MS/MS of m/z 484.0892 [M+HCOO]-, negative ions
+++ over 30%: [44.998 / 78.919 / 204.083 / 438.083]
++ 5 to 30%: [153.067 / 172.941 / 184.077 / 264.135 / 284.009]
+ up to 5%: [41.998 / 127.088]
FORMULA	C19H23BrFN3O3
FRAGMENTS	438.083 C19H22BrFN3O3-, 264.135 C13H18N3O3-, 204.083 C12H11FNO-, 184.077 C12H10NO-, 172.941 C6H3BrF-, 153.067 C7H9N2O2-, 78.919 Br-, 41.998 CNO-
DIAGNOSTIC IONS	78.919 = bromide; 41.998 = cyanate
SMILES	CC1CCNC(=O)C1NC(=O)C1CCCCN1C(=O)c1ccc(Br)c(F)c1
INSTRUMENT	Orbitrap ID-X
COLLISION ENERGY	NCE 15/20/60 merged
